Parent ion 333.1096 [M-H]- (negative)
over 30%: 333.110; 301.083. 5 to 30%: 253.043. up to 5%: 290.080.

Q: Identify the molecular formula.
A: C17H14N6O2
Q: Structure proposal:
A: COc1ccc2nnc(CNC(=O)c3ccc4ncccc4c3)n2n1
Q: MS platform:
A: Orbitrap ID-X
Q: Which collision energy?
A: NCE 20%
